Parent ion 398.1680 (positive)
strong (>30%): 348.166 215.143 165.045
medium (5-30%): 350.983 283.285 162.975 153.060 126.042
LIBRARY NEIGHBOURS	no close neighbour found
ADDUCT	[M+H]+
FORMULA	C19H22F3N3O3
GROUPS	amide; lactam; benzene ring; piperidine; trifluoromethyl
SMILES	O=C(NC1CCN(C(=O)C2CC(=O)N(CC(F)(F)F)C2)CC1)c1ccccc1
INSTRUMENT	Bruker timsTOF Pro 2
COLLISION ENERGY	20 eV
CCS	195.3
